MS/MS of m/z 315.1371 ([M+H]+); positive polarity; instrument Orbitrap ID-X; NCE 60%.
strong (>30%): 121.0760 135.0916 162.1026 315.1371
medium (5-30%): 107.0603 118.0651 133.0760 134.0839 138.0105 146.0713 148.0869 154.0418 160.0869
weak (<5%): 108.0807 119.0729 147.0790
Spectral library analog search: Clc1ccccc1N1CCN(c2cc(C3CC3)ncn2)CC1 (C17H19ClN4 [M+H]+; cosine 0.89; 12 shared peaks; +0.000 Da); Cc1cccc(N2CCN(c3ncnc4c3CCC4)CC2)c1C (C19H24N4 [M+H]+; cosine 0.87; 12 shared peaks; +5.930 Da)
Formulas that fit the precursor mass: C17H19ClN4 (0.0 ppm), C12H16F2N6O2 (-1.5 ppm), C22H18O2 (-2.7 ppm); 23 CHNOPSFCl formulas within 5 ppm
Assigned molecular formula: C17H19ClN4
Note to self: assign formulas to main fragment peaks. 162.1026 C9H12N3+, 148.0869 C8H10N3+, 146.0713 C8H8N3+, 138.0105 C7H5ClN+, 134.0839 C8H10N2+, 121.0760 C7H9N2+, 118.0651 C8H8N+, 107.0603 C6H7N2+
What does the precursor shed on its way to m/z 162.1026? C8H8ClN
What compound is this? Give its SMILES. n1cnc(N2CCN(c3cccc(Cl)c3)CC2)c2c1CCC2
